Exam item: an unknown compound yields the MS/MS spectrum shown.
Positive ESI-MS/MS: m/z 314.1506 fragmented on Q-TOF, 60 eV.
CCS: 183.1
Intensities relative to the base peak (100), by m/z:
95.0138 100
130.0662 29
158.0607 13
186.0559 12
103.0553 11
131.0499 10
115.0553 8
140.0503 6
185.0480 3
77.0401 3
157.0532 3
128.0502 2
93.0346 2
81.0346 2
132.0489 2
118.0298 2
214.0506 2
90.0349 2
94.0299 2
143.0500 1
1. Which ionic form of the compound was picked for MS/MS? [M+H]+
2. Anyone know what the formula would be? C17H19N3O3
3. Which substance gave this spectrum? N-{3-[methyl(pyrrolidin-3-yl)carbamoyl]phenyl}furan-2-carboxamide
4. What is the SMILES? CN(C(=O)c1cccc(NC(=O)c2ccco2)c1)C1CCNC1
